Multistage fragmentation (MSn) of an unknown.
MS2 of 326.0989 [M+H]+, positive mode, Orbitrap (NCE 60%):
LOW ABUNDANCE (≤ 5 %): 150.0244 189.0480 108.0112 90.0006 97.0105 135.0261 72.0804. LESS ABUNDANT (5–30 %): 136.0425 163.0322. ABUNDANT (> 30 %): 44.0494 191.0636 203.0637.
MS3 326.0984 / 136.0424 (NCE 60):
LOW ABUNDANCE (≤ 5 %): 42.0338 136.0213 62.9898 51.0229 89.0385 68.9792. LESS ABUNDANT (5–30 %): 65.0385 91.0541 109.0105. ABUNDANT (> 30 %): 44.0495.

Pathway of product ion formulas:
C14H20N3O2S2+, minus C10H10N2S gives C4H10NO2S+
Formula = C14H19N3O2S2
Smiles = CCS(=O)(=O)NCCn1nc(-c2ccsc2)cc1C1CC1
